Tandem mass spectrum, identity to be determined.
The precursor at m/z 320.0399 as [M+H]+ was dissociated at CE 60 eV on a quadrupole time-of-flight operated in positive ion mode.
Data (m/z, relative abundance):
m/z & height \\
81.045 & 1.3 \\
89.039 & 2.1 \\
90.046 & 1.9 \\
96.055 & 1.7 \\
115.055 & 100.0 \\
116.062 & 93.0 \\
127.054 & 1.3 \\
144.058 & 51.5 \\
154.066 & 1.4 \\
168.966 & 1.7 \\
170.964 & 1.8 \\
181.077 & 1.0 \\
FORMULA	C14H14BrN3O
GROUPS	amide, benzene ring, pyrazole, aryl bromide
SMILES	Cn1cc(NC(=O)C2CC2c2ccc(Br)cc2)cn1
